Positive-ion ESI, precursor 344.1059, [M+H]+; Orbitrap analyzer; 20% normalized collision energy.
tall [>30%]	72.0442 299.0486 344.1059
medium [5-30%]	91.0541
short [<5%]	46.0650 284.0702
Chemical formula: C17H17N3O3S. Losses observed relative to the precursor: C2H7N (dimethylamine or ethylamine) to 299.0486. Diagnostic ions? 91.0541 = benzyl/tropylium. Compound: 3-benzyl-N,N,5-trimethyl-2,4-dioxo-1,2,3,4-tetrahydrothieno[2,3-d]pyrimidine-6-carboxamide. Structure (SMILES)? c1ccc(Cn2c(=O)[nH]c3sc(C(=O)N(C)C)c(C)c3c2=O)cc1.
